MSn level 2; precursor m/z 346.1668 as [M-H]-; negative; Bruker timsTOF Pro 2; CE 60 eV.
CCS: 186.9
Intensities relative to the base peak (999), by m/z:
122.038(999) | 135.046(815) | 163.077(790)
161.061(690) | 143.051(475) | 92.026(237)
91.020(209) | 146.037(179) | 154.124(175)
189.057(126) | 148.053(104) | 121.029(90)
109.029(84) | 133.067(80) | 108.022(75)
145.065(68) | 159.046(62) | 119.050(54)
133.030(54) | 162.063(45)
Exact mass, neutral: 347.1733. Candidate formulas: C20H29NS2 (-0.2 ppm), C19H25NO5 (+2.3 ppm), C16H29NO5S (-7.4 ppm); 39 CHNOPSFCl formulas within 10 ppm. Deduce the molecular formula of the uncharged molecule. C19H25NO5. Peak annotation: 163.077 C10H11O2-; 135.046 C8H7O2-; 122.038 C7H6O2-. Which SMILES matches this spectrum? CC(C)(C)CN1C(=O)CCC(C(=O)O)C1c1cccc2c1OCCO2. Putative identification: 2-(2,3-dihydro-1,4-benzodioxin-5-yl)-1-(2,2-dimethylpropyl)-6-oxopiperidine-3-carboxylic acid.
